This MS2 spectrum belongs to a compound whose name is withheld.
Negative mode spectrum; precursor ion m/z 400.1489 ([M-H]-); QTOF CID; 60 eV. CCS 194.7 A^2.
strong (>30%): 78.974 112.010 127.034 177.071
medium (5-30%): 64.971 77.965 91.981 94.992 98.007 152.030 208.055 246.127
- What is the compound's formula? C16H27N5O3S2
- Propose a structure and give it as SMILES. C1CN(S(=O)(=O)N2CCCCCC2)CCN1C(=O)c1c(C)nsc1NC
- What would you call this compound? 4-[4-(azepane-1-sulfonyl)piperazine-1-carbonyl]-N,3-dimethyl-1,2-thiazol-5-amine
